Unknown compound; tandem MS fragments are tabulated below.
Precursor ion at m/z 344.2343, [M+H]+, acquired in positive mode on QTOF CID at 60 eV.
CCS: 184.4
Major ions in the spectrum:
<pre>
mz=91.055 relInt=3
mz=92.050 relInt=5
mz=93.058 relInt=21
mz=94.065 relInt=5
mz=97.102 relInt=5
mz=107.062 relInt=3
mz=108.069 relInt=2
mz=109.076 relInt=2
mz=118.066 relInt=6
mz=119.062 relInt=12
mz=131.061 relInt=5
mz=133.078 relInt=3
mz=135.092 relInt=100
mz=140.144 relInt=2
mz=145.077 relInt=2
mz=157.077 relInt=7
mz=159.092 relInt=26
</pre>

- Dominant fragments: 159.092 C10H11N2+; 135.092 C8H11N2+; 93.058 C6H7N+
- Peak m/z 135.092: C8H11N2+
- Assign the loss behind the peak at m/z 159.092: C10H19NO2
- Which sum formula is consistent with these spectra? C20H29N3O2
- Equivalents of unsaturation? 8
- Give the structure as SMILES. CC1CCC(N(C)CC(=O)N2c3ccccc3NC(=O)CC2C)CC1
- Common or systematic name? 4-methyl-5-{2-[methyl(4-methylcyclohexyl)amino]acetyl}-2,3,4,5-tetrahydro-1H-1,5-benzodiazepin-2-one
